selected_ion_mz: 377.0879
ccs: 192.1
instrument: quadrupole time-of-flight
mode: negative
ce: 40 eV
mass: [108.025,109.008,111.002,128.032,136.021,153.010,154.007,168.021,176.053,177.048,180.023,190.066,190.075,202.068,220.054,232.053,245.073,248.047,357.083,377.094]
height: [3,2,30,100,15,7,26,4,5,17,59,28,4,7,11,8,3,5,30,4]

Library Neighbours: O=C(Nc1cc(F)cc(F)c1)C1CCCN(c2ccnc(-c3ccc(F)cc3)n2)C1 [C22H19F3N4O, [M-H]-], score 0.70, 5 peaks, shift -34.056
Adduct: [M-H]-
Neutral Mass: 378.0947
Candidate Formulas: C19H17ClF2N2O2 (+1.4 ppm), C12H28ClN2O3PS2 (-4.2 ppm), C9H21ClFN6O5P (-8.4 ppm), C10H21Cl2FN6O4 (-8.9 ppm); 156 CHNOPSFCl formulas within 10 ppm
Formula: C19H17ClF2N2O2
Fragments: 357.083 C19H15ClFN2O2-; 232.053 C13H11ClNO-; 220.054 C12H11ClNO-; 190.075 C10H10N2O2-; 154.007 C7H5ClNO-; 136.021 C7H3FNO-; 128.032 C6H4F2N-
Neutral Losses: FH (hydrogen fluoride) to 357.083
Rdbe: 11
Smiles: c1(F)ccc(F)c(NC(=O)C2CCCN(C(=O)c3ccc(Cl)cc3)C2)c1
Name: 1-(4-chlorobenzoyl)-N-(2,5-difluorophenyl)piperidine-3-carboxamide
